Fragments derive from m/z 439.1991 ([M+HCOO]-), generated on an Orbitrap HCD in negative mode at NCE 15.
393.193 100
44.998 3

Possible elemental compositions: C21H34Cl2F2 (+0.8 ppm), C22H26N4O3 (+1.0 ppm), C16H32Cl2N6O (-1.4 ppm), C19H27FN4O4 (-1.9 ppm); 39 CHNOPSFCl formulas within 5 ppm. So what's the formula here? C22H26N4O3. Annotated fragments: 393.193 C22H25N4O3-. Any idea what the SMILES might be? O=C(CNC(=O)C1CCCN(C(=O)c2ccncc2)C1)NCCc1ccccc1.
